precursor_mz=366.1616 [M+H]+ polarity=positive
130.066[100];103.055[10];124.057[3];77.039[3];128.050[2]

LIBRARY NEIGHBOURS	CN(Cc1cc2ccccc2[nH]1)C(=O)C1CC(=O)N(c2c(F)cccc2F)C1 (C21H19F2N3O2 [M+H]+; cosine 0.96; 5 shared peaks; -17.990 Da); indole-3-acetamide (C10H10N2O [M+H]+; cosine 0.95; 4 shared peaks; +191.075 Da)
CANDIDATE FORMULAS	C21H20FN3O2 (+1.0 ppm), C12H27Cl2F2N5O (-4.8 ppm), C14H25F2N5S2 (+6.5 ppm), C9H17F6N9 (+8.8 ppm); 72 CHNOPSFCl formulas within 10 ppm
FORMULA	C21H20FN3O2
SMILES	CN(Cc1cc2ccccc2[nH]1)C(=O)C1CC(=O)N(c2ccc(F)cc2)C1
INSTRUMENT	Bruker timsTOF Pro 2
COLLISION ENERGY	60 eV
CCS	176.0
